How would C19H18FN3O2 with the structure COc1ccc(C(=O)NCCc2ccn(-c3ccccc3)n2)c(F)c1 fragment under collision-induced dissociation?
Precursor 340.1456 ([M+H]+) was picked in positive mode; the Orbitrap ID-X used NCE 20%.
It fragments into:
high [over 30%]: 153.0346 [C8H6FO2+]; 171.0917 [C11H11N2+]; 340.1451 [C19H19FN3O2+] | mid [5 to 30%]: 177.1024; 205.0976 | low [up to 5%]: 214.0975 [C12H12N3O+]; 322.1339 [C19H17FN3O+]
